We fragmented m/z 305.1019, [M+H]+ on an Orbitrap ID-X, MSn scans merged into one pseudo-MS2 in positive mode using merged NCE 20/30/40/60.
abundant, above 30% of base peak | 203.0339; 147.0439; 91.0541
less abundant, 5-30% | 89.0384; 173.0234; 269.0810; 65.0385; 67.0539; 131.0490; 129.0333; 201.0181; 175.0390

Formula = C16H16O6
Class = Phenylpropanoids and polyketides > Coumarins and derivatives > Furanocoumarins
Np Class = Shikimates and Phenylpropanoids > Coumarins > Furocoumarins
Smiles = CC(C)(O)C(O)COc1c2occc2cc2ccc(=O)oc12
Name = Heraclenol
Main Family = Rutaceae
